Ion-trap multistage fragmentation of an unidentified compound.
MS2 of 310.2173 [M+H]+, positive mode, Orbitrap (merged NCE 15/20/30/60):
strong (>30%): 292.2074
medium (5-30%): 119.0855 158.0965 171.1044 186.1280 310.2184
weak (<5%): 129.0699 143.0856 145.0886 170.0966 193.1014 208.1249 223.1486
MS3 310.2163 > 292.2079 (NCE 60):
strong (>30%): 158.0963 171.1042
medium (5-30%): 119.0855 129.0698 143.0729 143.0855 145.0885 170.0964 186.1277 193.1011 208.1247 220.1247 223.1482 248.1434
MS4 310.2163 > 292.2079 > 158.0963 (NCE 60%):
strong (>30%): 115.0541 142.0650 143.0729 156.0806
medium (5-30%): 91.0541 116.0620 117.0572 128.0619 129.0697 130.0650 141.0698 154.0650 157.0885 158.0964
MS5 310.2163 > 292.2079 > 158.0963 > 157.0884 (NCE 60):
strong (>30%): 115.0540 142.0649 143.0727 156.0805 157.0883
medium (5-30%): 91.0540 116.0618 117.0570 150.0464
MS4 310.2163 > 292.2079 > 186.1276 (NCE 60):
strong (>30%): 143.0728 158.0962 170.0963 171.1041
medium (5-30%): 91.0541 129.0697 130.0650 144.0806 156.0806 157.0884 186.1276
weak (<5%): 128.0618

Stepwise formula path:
C21H28NO+ -(H2O)-> C21H26N+ -(C10H14)-> C11H12N+ -(H)-> C11H11N+
C21H28NO+ -(H2O)-> C21H26N+ -(C8H10)-> C13H16N+
Formula	C21H27NO
Smiles	Cc1cc(C)cc(C(O)(c2cc(C)cc(C)c2)C2CCCN2)c1
